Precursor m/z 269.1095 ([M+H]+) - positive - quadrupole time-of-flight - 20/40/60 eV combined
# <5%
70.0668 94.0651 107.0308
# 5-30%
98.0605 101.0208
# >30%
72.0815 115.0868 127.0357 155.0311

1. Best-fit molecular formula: C13H14F2N2O2
2. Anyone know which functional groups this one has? urea, benzene ring, aryl fluoride
3. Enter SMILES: C=CCN(C)C(=O)NC1COc2cc(F)cc(F)c21
